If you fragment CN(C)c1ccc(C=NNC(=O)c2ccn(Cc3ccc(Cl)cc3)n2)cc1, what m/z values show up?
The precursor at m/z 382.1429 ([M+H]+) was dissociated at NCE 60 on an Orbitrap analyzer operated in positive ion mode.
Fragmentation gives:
mz[79.0541]=0.09 = C6H7+;
mz[105.0573]=0.07 = C7H7N+;
mz[120.0808]=0.13 = C8H10N+;
mz[125.0152]=1.00 = C7H6Cl+;
mz[132.0683]=0.10 = C8H8N2+;
mz[145.0761]=0.16 = C9H9N2+;
mz[146.0838]=0.10 = C9H10N2+;
mz[147.0917]=0.38 = C9H11N2+
